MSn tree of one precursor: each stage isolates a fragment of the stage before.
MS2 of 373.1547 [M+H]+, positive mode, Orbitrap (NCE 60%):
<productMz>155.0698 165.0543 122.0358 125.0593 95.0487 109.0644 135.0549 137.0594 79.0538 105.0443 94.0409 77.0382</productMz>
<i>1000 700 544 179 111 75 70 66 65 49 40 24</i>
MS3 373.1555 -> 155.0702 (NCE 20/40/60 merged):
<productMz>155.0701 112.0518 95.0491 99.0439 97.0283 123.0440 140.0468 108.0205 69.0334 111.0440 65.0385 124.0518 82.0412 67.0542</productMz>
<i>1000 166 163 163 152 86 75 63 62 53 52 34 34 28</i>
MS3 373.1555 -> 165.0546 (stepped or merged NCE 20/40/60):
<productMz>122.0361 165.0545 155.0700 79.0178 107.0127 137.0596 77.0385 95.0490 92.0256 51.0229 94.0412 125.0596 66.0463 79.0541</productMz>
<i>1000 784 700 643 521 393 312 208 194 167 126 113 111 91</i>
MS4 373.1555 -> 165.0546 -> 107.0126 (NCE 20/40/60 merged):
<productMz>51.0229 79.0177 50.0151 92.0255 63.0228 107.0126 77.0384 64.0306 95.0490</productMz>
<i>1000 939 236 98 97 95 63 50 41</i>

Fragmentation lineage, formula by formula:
C20H22FN2O4+ -(C11H13FN2O)-> C9H9O3+ -(C3H6O)-> C6H3O2+
Which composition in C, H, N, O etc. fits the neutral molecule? C20H21FN2O4
Annotation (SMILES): COc1cc(OC)cc(C(=O)NCC2CC(=O)N(c3ccc(F)cc3)C2)c1
